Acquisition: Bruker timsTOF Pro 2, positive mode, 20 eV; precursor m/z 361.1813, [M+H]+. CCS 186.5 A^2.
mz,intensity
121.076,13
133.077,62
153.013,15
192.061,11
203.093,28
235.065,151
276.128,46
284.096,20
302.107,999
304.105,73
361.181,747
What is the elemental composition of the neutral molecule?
C17H24N6OS
Ion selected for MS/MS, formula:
C17H25N6OS+
Fragment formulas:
302.107 C14H16N5OS+, 276.128 C13H18N5S+, 133.077 C8H9N2+
Structure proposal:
CC(C)NC(=O)c1cnn2c1CC(CNc1nc(C3CC3)ns1)CC2
